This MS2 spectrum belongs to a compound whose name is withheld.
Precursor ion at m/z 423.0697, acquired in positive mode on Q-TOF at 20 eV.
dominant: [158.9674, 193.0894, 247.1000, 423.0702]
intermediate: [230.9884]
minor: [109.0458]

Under [M+H]+, neutral M equals 423.0697 - 1.0073 = 422.0624 Da.
Elemental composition C18H16ClFN4O3S (+2.0 ppm, RDBE 12), picked from 303 formulas within 10 ppm.
Interpreting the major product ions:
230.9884 C9H8ClO3S+, loss of C9H9FN4
109.0458 C7H6F+, loss of C11H11ClN4O3S; fluorobenzyl
Identified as O=C(CCS(=O)(=O)c1ccccc1Cl)Nc1ncn(Cc2cccc(F)c2)n1 (molecular formula C18H16ClFN4O3S).
